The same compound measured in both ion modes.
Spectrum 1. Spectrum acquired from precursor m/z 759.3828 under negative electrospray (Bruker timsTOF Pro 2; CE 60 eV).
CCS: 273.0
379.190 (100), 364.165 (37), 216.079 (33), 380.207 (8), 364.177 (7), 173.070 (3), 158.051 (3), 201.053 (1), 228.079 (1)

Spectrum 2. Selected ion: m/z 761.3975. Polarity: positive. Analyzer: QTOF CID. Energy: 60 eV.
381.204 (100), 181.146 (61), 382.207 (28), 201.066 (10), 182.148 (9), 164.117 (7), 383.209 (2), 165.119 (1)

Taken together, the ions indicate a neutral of 380.1950 from 759.3828 as [2M-H]-, 380.1951 from 761.3975 as [2M+H]+.
{"formula": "C20H24N6O2", "fragments": "from the [2M-H]- precursor, 379.190 C20H23N6O2-; 364.177 C20H22N5O2-; 216.079 C11H10N3O2-", "smiles": "CCn1cnnc1C1CCCN(C(=O)c2cc(-c3ccc(OC)cc3)n[nH]2)C1"}
